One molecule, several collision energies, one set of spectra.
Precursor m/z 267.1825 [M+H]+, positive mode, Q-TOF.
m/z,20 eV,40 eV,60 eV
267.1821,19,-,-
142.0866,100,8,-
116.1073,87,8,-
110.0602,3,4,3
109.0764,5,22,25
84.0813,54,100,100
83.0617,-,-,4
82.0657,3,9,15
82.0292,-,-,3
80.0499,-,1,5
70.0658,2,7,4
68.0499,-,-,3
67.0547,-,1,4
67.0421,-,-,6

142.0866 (C7H12NO2+) is most intense at low collision energy but is overtaken by 84.0813 (C5H10N+) at high collision energy.
Question: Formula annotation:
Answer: C13H22N4O2
Question: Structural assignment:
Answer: COC1CCCN(C(=O)NCCc2cnn(C)c2)C1
Question: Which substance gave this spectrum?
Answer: 3-methoxy-N-[2-(1-methyl-1H-pyrazol-4-yl)ethyl]piperidine-1-carboxamide
